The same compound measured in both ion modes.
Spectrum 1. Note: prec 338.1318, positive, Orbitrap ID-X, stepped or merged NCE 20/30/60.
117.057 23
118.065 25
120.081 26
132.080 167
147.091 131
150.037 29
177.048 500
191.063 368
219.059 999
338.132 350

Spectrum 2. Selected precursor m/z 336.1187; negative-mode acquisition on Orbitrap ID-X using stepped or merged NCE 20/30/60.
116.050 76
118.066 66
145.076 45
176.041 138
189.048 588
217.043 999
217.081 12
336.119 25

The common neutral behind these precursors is 337.1245 from 338.1318 as [M+H]+; 337.1260 from 336.1187 as [M-H]-.
Provide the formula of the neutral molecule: C19H19N3OS
Determine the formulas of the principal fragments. from the [M-H]- precursor, 217.043 C11H9N2OS-; 189.048 C10H9N2S-; 176.041 C9H8N2S-; 118.066 C8H8N-; 116.050 C8H6N-
Which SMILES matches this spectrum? Cc1cc2nc(SCC(=O)N3CCc4ccccc43)[nH]c2cc1C
